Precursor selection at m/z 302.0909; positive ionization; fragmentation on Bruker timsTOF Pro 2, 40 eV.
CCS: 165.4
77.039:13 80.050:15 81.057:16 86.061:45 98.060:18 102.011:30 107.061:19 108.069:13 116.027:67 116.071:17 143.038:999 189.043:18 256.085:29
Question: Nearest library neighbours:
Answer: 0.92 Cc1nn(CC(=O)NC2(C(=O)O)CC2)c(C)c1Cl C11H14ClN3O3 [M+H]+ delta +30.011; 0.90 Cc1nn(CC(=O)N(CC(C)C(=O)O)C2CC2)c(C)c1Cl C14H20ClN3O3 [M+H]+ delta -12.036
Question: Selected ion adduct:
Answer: [M+H]+
Question: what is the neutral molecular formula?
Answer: C12H16ClN3O4
Question: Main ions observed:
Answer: 143.038 C6H8ClN2+; 86.061 C4H8NO+
Question: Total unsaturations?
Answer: 6
Question: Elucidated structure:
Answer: Cc1nn(CC(=O)N2CCOCC2C(=O)O)c(C)c1Cl
